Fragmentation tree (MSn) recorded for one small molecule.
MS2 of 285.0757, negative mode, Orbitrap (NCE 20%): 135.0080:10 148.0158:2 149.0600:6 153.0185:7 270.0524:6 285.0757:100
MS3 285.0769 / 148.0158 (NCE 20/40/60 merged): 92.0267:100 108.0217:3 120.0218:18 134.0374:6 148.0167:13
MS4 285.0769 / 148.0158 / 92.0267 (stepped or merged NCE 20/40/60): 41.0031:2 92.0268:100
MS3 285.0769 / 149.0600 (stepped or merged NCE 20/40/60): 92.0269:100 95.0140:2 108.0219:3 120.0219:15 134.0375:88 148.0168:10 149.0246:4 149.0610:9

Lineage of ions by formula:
C16H13O5-, minus C7H4O3 gives C9H9O2-
{"adduct": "[M-H]-", "formula": "C16H14O5", "class": "Linear 1,3-diarylpropanoids", "smiles": "COc1cc(C=CC(=O)c2ccc(O)cc2O)ccc1O", "name": "Homobutein"}
